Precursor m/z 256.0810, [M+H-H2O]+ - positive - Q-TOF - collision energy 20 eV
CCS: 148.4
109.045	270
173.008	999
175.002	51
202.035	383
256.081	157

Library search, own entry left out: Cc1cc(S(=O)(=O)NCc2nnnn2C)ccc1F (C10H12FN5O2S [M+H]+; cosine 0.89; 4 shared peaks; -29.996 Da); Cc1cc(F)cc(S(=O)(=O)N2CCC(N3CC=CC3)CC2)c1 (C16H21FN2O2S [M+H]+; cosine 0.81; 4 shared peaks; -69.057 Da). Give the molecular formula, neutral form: C12H16FNO3S. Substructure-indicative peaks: 109.045 = fluorobenzyl. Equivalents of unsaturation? 5. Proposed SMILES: Cc1cc(F)ccc1S(=O)(=O)N1CCC(O)CC1.
